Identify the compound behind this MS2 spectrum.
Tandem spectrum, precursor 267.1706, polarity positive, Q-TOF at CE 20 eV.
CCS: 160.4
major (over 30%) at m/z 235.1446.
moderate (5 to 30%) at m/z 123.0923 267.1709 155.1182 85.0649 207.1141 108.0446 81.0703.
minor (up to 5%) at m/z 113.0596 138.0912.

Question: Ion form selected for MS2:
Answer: [M+H]+
Question: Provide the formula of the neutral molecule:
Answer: C14H22N2O3
Question: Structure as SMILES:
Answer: COCCC1(c2noc(C3CCOCC3)n2)CCC1
